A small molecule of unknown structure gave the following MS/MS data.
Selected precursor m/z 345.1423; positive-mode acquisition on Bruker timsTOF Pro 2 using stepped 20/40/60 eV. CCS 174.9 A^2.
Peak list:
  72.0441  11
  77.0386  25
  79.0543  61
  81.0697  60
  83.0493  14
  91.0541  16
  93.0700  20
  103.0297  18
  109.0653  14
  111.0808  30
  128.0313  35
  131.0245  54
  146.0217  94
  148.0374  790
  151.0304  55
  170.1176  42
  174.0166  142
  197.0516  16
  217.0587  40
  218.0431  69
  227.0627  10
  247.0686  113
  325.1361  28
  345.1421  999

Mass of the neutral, [M+H]+ basis: 345.1423 - 1.0073 = 344.1350 Da
Within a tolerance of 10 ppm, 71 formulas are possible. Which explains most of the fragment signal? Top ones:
C16H19F3N2O3 +0.7 ppm, 99%
C14H16N8O3 +1.4 ppm, 98%
C14H24N4O2S2 +2.8 ppm, 92%
C12H21N6O4P -3.4 ppm, 97%
C13H21ClN6O3 -3.9 ppm, 94%
Although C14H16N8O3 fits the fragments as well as C16H19F3N2O3 does, the formula is C16H19F3N2O3 (+0.7 ppm, RDBE 7).
Assign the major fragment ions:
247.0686 C10H10F3N2O2+, loss of C6H10O
218.0431 C9H7F3NO2+, loss of C7H13NO
174.0166 C7H3F3NO+, loss of C9H17NO2
151.0304 C7H4FN2O+, loss of C9H16F2O2
148.0374 C6H5F3N+, loss of C10H15NO3
146.0217 C6H3F3N+, loss of C10H17NO3
131.0245 C7H3N2O+, loss of C9H17F3O2
81.0697 C6H9+, loss of C10H11F3N2O3
79.0543 C6H7+, loss of C10H13F3N2O3
Which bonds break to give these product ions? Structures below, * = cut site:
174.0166 *C(=O)c1ccncc1C(F)(F)F
148.0374 *c1ccncc1C(F)(F)F
146.0217 *c1ccncc1C(F)(F)F
Result: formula C16H19F3N2O3, SMILES N1(C(=O)c2ccncc2C(F)(F)F)CCOCC2(CCOCC2)C1
